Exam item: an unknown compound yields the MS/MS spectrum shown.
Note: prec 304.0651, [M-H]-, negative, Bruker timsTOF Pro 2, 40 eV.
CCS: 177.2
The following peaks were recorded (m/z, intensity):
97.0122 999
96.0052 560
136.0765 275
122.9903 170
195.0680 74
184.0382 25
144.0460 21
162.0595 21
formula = C15H15NO4S
smiles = O=C(O)c1cc(COC)cc(NC(=O)Cc2cccs2)c1
